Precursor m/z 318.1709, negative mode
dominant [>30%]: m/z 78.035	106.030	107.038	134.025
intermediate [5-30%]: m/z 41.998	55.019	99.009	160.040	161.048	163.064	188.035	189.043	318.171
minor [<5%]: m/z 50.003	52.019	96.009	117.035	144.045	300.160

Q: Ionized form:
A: [M-H]-
Q: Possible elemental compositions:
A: C18H25NO4 (-0.6 ppm), C11H22FN7O3 (+4.3 ppm), C9H24F3N7S (+4.9 ppm); 13 CHNOPSFCl formulas within 5 ppm
Q: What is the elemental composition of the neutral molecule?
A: C18H25NO4
Q: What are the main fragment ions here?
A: 161.048 C9H7NO2-, 134.025 C7H4NO2-, 107.038 C6H5NO-, 106.030 C6H4NO-, 78.035 C5H4N-
Q: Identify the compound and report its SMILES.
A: O=C(O)CCC(=O)Nc1ccc(OCCC2CCCCC2)cc1
Q: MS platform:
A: Orbitrap ID-X, MSn scans merged into one pseudo-MS2
Q: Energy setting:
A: stepped or merged NCE 20/40/45/60
